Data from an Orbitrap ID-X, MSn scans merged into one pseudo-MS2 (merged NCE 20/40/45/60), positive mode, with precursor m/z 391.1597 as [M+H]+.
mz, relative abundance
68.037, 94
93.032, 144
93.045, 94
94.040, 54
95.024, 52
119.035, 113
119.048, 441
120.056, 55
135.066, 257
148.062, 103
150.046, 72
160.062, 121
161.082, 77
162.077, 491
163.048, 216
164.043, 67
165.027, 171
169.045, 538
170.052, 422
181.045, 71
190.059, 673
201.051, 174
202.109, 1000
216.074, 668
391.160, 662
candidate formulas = C13H22F4N4O5 (-0.5 ppm), C17H17F3N8 (-1.0 ppm), C16H27ClF4N2S (+1.2 ppm), C21H27ClN2OS (-2.1 ppm), C14H26F4N4S2 (-2.8 ppm); 57 CHNOPSFCl formulas within 5 ppm
formula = C17H17F3N8
fragments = 216.074 C9H9F3N3+; 202.109 C10H12N5+; 190.059 C7H7F3N3+; 170.052 C7H6F2N3+; 162.077 C7H8N5+; 160.062 C7H6N5+; 119.035 C5H3N4+; 93.032 C4H3N3+
smiles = FC(F)(F)c1ccnc(N2CCN(c3ncnc4c3ncn4C3CC3)CC2)n1
